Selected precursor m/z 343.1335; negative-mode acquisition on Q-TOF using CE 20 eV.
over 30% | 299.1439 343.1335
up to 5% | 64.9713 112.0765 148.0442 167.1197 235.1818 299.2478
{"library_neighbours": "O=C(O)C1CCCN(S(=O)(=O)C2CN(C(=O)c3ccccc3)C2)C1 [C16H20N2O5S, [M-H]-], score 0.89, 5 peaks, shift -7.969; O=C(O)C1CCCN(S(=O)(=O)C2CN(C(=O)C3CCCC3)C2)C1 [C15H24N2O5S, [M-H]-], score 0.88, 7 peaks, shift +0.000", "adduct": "[M-H]-", "candidate_formulas": "C15H24N2O5S (+0.5 ppm), C14H29ClO5S (-4.8 ppm), C21H19F3O (+5.7 ppm), C15H21FN2O6 (+7.0 ppm); 70 CHNOPSFCl formulas within 10 ppm", "formula": "C15H24N2O5S", "fragments": "299.1439 C14H23N2O3S-, 148.0442 C5H10NO2S-", "smiles": "CC1CN(S(=O)(=O)C2CN(C(=O)C3CCCC3)C2)CC1C(=O)O", "name": "rac-(3R,4R)-1-[(1-cyclopentanecarbonylazetidin-3-yl)sulfonyl]-4-methylpyrrolidine-3-carboxylic acid"}
